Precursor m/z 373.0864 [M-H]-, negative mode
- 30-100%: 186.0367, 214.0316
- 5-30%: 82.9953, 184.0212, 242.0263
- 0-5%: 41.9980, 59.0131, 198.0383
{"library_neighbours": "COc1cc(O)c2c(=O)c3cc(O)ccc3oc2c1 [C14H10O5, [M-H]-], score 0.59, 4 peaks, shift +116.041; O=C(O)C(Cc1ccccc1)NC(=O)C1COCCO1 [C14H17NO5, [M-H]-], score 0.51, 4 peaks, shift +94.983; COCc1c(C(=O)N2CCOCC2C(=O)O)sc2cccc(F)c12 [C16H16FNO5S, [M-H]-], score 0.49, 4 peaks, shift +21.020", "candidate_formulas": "C18H18N2O5S (+0.1 ppm), C16H12F2N6O3 (-0.6 ppm), C18H16ClFN4O2 (-2.4 ppm), C19H14N6OS (-3.5 ppm); 78 CHNOPSFCl formulas within 5 ppm", "formula": "C18H18N2O5S", "rdbe": "11", "smiles": "O=C(C1=C(O)C(=O)N(CCOCCO)C1c1ccccn1)c1cccs1", "instrument": "Orbitrap ID-X", "collision_energy": "45% (normalized)"}
